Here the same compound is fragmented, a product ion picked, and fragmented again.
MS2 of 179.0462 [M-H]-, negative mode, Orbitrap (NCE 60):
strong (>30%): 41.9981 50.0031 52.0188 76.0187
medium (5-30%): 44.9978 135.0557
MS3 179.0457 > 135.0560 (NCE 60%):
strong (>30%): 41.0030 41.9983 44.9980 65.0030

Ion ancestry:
C8H7N2O3- -(CO2)-> C7H7N2O-
{"formula": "C8H8N2O3", "smiles": "CNC(=O)c1ccc(C(=O)O)cn1"}
